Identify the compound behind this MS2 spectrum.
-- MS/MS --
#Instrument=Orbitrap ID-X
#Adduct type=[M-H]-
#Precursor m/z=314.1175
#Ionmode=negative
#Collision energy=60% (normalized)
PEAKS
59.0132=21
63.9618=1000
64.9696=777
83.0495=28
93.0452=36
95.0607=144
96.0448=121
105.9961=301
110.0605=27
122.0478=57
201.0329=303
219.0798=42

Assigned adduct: [M-H]-. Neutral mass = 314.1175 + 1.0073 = 315.1248 Da.
Exam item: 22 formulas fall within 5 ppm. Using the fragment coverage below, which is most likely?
C8H22ClN7O2S +1.1 ppm, 95%
C14H14FN7O +1.2 ppm, 27%
C13H21N3O4S -1.6 ppm, 100%
C12H24F2NO2PS +4.5 ppm, 80%
Record: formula C13H21N3O4S; mass accuracy -1.6 ppm; RDBE 5; chosen by fragment support.
Key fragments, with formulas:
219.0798 C8H15N2O3S-, loss of C5H5NO
201.0329 C7H9N2O3S-, loss of C6H11NO
105.9961 C2H4NO2S-, loss of C11H16N2O2
96.0448 C5H6NO-, loss of C8H14N2O3S
95.0607 C5H7N2-, loss of C8H13NO4S
64.9696 HO2S-, loss of C13H19N3O2
63.9618 O2S-, loss of C13H20N3O2
Structural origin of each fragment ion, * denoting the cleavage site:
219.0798 *S(=O)(=O)NC1CN(C2CCOCC2)C1
96.0448 *c1c(C)noc1C
The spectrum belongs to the C13H21N3O4S compound O=S(=O)(NC1CN(C2CCOCC2)C1)c1c(C)noc1C.
